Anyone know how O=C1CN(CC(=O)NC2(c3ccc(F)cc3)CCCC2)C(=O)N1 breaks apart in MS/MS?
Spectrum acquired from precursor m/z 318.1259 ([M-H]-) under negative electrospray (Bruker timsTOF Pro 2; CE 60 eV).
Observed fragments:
# s (over 30%)
97.004 [C3HN2O2-]
# m (5 to 30%)
97.007	111.021	70.030 [C3H4NO-]	95.025 [C4H3N2O-]	111.018	109.045 [C7H6F-]
